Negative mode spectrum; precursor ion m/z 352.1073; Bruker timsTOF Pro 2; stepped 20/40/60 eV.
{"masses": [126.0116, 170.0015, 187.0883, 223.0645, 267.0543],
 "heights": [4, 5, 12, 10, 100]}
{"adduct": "[M-H]-", "formula": "C16H20ClN3O4", "groups": "carboxylic acid; amide; urea; benzene ring; pyrrolidine; aryl chloride", "smiles": "CC(C)NC(=O)N1CCCC1C(=O)Nc1ccc(Cl)c(C(=O)O)c1"}
